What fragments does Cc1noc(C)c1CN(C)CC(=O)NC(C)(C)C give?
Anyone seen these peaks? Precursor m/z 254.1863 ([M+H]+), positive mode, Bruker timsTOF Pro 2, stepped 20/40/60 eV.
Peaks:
68.050; I=43.0 C4H6N+ | 89.071; I=12.3 C3H9N2O+ |
101.072; I=3.3 C4H9N2O+ | 110.061; I=100.0 C6H8NO+ |
145.134; I=65.0 C7H17N2O+ | 157.134; I=5.7 C8H17N2O+ |
254.187; I=7.9 C13H24N3O2+
Ion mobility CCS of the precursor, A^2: 161.7
